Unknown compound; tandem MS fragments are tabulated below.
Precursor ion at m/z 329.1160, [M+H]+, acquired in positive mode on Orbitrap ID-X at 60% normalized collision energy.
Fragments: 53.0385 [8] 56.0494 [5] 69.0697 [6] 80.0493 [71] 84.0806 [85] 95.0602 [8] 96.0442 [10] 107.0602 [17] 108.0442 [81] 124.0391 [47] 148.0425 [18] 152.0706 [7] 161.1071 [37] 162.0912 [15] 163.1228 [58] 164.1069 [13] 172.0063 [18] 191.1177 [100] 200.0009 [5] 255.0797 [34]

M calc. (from [M+H]+): 329.1160 - 1.0073 = 328.1087 Da
Mass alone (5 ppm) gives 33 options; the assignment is C14H20N2O5S, error -1.7 ppm, RDBE 6.
My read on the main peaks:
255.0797 C11H15N2O3S+, loss of C3H6O2
124.0391 C6H6NO2+, loss of C8H15NO3S
108.0442 C6H6NO+, loss of C8H15NO4S
84.0806 C5H10N+, loss of C9H11NO5S; tetrahydropyridinium (piperidine type)
80.0493 C5H6N+, loss of C9H15NO5S
Substructure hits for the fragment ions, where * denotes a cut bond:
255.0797 *Cn1cc(S(=O)(=O)N2CCCCC2)ccc1=O
108.0442 *Cn1cc(*)ccc1=O
84.0806 *N1CCCCC1
Best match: ETHYL 2-[2-OXO-5-(PIPERIDINE-1-SULFONYL)-1,2-DIHYDROPYRIDIN-1-YL]ACETATE (C14H20N2O5S), SMILES O=S(=O)(c1ccc(=O)n(CC(=O)OCC)c1)N1CCCCC1
